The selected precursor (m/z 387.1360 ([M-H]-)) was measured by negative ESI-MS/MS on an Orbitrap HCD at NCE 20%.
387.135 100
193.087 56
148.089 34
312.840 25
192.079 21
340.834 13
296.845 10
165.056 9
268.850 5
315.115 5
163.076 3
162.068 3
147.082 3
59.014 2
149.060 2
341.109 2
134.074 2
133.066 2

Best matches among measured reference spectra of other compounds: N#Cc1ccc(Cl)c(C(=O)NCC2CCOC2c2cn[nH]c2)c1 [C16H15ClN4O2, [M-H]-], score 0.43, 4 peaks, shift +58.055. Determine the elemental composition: C22H25ClO4. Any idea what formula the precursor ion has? C22H24ClO4-. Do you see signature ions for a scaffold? 59.014 = acetate or sugar cross-ring ion. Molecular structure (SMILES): Cc1c(CCC(=O)O)ccc(OCc2cc(Cl)cc3c2OC(C)(C)C3)c1C.
